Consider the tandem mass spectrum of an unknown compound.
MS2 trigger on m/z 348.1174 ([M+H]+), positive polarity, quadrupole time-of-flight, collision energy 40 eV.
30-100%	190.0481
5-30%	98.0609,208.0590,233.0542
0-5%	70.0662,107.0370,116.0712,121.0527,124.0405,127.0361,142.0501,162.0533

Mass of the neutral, [M+H]+ basis: 348.1174 - 1.0073 = 347.1101 Da
Candidates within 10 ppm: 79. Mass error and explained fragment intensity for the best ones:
C10H18N7O5P -1.7 ppm, 100%
C11H18ClN7O4 -2.2 ppm, 100%
C14H16F3N3O4 +2.4 ppm, 100%
C12H13N9O4 +3.1 ppm, 100%
C16H17N3O6 -4.6 ppm, 100%
C12H13N9O4 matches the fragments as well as C14H16F3N3O4; still, the formula is C14H16F3N3O4 (+2.4 ppm, RDBE 7).
Identify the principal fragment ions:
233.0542 C9H8F3N2O2+, loss of C5H9NO2
190.0481 C8H7F3NO+, loss of C6H10N2O3
116.0712 C5H10NO2+, loss of C9H7F3N2O2
98.0609 C5H8NO+, loss of C9H9F3N2O3
So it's O=C(O)C1CCN(C(=O)NCc2cccc(OCC(F)(F)F)n2)C1, which fits C14H16F3N3O4.
